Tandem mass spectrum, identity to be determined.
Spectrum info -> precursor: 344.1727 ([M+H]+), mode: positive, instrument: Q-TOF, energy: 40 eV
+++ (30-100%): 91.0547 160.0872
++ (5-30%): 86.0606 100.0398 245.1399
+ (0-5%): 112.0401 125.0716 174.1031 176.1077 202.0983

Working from [M+H]+: M = 344.1727 - 1.0073 = 343.1654 Da.
Candidate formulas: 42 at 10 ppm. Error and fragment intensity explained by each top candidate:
C15H26N3O4P -2.0 ppm, 100%
C17H21N5O3 +2.9 ppm, 100%
C11H22N9O2P +5.9 ppm, 100%
C12H19F2N9O -7.7 ppm, 99%
Tied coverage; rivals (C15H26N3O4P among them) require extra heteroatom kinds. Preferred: C17H21N5O3, +2.9 ppm, RDBE 10.
Consistent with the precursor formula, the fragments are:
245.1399 C13H17N4O+, loss of C4H5NO2
160.0872 C9H10N3+, loss of C8H12N2O3
100.0398 C4H6NO2+, loss of C13H16N4O
91.0547 C7H7+, loss of C10H15N5O3; benzyl/tropylium
86.0606 C4H8NO+, loss of C13H14N4O2
Portions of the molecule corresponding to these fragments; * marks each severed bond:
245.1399 *N1CCOCC1c1ncnn1Cc1ccccc1
160.0872 *c1ncnn1Cc1ccccc1
100.0398 *C(=O)CC(=O)NC
91.0547 *Cc1ccccc1
Identity: 3-[3-(1-benzyl-1H-1,2,4-triazol-5-yl)morpholin-4-yl]-N-methyl-3-oxopropanamide, C17H21N5O3, structure CNC(=O)CC(=O)N1CCOCC1c1ncnn1Cc1ccccc1.
